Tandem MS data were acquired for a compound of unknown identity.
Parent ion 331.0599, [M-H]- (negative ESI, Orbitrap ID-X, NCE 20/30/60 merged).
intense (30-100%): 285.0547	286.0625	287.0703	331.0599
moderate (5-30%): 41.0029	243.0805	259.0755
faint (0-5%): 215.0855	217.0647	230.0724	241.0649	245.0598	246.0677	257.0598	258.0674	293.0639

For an [M-H]- ion, the uncharged species has mass 331.0599 + 1.0073 = 332.0672 Da.
We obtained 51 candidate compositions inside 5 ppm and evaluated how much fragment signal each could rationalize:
C12H13F5O5 -3.4 ppm, 99%
C9H16F3N4O2PS -3.6 ppm, 100%
C20H12O5 -3.9 ppm, 99%
Parsimony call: C20H12O5 (-3.9 ppm, RDBE 15) beats C9H16F3N4O2PS, which covers the fragments equally but needs more heteroatom kinds.
The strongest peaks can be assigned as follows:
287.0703 C19H11O3-, loss of carbon dioxide (CO2)
286.0625 C19H10O3-, loss of CHO2
285.0547 C19H9O3-, loss of formic acid (or H2O + CO) (CH2O2)
259.0755 C18H11O2-, loss of C2O3
243.0805 C18H11O-, loss of C2O4
41.0029 C2HO-, loss of C18H10O4
Candidate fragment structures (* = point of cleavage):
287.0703 *c1ccccc1C1(*)c2ccc(O)cc2Oc2cc(O)ccc21
286.0625 *c1ccccc1C1(*)c2ccc(O)cc2Oc2cc(O)ccc21
285.0547 *c1ccccc1C1(*)c2ccc(O)cc2Oc2cc(O)ccc21
Based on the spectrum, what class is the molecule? Benzopyrans / 1-benzopyrans
Answer: fluorescein; C20H12O5; O=C1OC2(c3ccc(O)cc3Oc3cc(O)ccc32)c2ccccc21
